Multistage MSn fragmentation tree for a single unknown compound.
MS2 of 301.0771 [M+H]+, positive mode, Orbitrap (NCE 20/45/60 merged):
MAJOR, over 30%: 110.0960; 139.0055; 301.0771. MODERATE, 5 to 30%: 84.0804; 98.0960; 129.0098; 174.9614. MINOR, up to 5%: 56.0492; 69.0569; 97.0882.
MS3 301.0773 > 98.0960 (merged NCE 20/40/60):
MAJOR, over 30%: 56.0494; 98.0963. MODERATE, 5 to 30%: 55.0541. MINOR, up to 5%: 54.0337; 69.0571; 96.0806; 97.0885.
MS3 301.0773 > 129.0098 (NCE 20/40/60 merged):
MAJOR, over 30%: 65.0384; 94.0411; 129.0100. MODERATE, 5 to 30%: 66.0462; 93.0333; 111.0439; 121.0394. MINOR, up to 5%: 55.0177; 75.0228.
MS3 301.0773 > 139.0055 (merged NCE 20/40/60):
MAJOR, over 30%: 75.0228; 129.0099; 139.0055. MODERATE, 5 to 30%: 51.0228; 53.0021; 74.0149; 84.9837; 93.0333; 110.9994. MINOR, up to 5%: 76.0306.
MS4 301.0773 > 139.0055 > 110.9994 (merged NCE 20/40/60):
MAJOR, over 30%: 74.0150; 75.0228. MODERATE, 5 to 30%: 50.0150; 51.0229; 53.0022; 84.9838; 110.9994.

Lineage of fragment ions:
C13H18ClN2O2S+ -(C7H6ClNO2S)-> C6H12N+
From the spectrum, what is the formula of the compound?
C13H17ClN2O2S
What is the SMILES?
O=S(=O)(c1cccc(Cl)c1)N1CC(N2CCCC2)C1
